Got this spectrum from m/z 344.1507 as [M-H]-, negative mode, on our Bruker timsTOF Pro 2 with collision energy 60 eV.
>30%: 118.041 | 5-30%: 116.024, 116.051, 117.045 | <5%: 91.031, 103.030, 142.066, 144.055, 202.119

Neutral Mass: 345.1590
Formula: C20H19N5O
Rdbe: 14
Groups: amide; nitrile; benzene ring; pyridine; indole
Smiles: N#Cc1cccnc1N1CCCN(C(=O)c2c[nH]c3ccccc23)CC1
